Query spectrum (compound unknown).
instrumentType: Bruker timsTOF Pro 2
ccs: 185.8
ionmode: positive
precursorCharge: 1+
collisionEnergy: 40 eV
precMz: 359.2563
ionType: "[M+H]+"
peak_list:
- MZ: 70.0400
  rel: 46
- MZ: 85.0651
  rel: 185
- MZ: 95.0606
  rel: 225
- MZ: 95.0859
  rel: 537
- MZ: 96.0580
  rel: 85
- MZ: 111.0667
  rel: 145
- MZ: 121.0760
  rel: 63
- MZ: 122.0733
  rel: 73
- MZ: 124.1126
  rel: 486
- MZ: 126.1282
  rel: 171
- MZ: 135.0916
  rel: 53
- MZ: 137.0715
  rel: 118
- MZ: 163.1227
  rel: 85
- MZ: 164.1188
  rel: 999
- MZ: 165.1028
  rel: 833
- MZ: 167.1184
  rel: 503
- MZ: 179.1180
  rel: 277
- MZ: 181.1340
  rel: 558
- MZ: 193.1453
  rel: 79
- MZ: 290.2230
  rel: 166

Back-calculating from [M+H]+, 359.2563 - 1.0073 yields a neutral mass of 358.2490 Da.
Neutral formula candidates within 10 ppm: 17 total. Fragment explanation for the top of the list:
C16H31FN6O2 -0.6 ppm, 100%
C17H35N4O2P -2.1 ppm, 97%
C19H30N6O +2.6 ppm, 100%
Coverage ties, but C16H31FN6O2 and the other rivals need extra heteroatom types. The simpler C19H30N6O is right (+2.6 ppm; RDBE 8).
Sub-formulas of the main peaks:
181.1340 C10H17N2O+, loss of C9H14N4
179.1180 C10H15N2O+, loss of C9H16N4
167.1184 C9H15N2O+, loss of C10H16N4
165.1028 C9H13N2O+, loss of C10H18N4
164.1188 C9H14N3+, loss of C10H17N3O
124.1126 C8H14N+, loss of C11H17N5O
95.0859 C7H11+, loss of C12H20N6O
Pieces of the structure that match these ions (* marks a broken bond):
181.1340 *CC1CCCOC1c1ccnn1C
179.1180 *CC1CCCOC1c1ccnn1C
167.1184 *C1CCCOC1c1ccnn1C
165.1028 *C1CCCOC1c1ccnn1C
So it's C1CCOC(c2ccnn2C)C1CNC(c1nnc[nH]1)C1CCCCC1, which fits C19H30N6O.
